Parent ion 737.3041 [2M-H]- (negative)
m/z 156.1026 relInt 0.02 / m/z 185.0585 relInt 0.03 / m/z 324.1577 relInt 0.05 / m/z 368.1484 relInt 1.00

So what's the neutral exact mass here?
369.1552
Determine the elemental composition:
C19H22F3NO3
Title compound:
3-(1-{2-[4-(trifluoromethyl)phenyl]cyclopropanecarbonyl}piperidin-3-yl)propanoic acid
Proposed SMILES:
O=C(O)CCC1CCCN(C(=O)C2CC2c2ccc(C(F)(F)F)cc2)C1
MS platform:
Bruker timsTOF Pro 2
Collision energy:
60 eV
CCS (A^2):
257.6
